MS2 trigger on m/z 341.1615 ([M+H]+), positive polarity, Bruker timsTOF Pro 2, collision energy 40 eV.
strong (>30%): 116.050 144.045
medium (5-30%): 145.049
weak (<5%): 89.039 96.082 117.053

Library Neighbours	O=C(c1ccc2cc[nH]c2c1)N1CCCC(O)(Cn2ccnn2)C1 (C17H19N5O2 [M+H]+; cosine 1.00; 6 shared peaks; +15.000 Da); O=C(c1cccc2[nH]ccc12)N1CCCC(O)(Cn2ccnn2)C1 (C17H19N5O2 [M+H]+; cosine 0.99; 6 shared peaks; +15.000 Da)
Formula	C18H20N4O3
Fragments	144.045 C9H6NO+, 116.050 C8H6N+, 96.082 C6H10N+
Smiles	Cc1noc(CC2(O)CCCN(C(=O)c3cccc4cc[nH]c34)C2)n1
